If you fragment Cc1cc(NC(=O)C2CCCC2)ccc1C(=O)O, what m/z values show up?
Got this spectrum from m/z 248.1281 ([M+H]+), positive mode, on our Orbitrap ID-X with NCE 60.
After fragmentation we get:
dominant (30-100%): 69.0696 93.0570 108.0805. intermediate (5-30%): 41.0385. minor (0-5%): 91.0539 106.0649.
